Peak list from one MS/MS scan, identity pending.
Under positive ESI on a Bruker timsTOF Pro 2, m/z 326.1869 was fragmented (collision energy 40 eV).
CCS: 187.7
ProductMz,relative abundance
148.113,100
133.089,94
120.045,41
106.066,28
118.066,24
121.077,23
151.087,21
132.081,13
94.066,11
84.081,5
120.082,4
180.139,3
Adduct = [M+H]+
Neutral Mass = 325.1790
Fragments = 148.113 C10H14N+, 133.089 C9H11N+, 120.045 C7H6NO+
Formula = C19H23N3O2
Smiles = CNC(=O)c1ccc(NC(=O)CNc2ccccc2C(C)C)cc1
Name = N-methyl-4-(2-{[2-(propan-2-yl)phenyl]amino}acetamido)benzamide
